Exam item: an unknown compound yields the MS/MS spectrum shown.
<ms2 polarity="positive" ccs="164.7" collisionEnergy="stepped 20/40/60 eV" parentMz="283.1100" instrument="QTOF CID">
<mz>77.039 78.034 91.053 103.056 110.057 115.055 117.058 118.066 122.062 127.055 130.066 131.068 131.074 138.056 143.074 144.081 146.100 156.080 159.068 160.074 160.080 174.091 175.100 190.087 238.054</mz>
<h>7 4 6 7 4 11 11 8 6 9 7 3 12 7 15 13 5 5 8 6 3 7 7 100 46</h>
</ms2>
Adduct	[M+H]+
Formula	C13H18N2O3S
Groups	methoxy, aniline nitrogen, sulfonamide, benzene ring, alkyne
Smiles	CC#CCNc1ccc(S(=O)(=O)N(C)C)c(OC)c1
